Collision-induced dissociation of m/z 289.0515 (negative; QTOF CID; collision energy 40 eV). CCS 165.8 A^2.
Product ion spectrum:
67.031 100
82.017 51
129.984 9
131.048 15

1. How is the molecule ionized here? [M-H]-
2. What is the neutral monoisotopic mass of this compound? 290.0586
3. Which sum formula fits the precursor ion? C11H9N6O2S-
4. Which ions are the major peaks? 67.031 C3H3N2-
5. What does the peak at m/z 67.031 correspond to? C3H3N2-
6. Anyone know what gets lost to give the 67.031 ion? C8H6N4O2S
7. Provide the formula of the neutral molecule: C11H10N6O2S
8. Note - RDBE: 10
9. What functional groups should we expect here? sulfonamide; benzene ring; imidazole
10. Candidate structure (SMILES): O=S(=O)(Nc1ncn(-c2ccccc2)n1)c1c[nH]cn1
11. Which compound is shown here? N-(1-phenyl-1H-1,2,4-triazol-3-yl)-1H-imidazole-4-sulfonamide
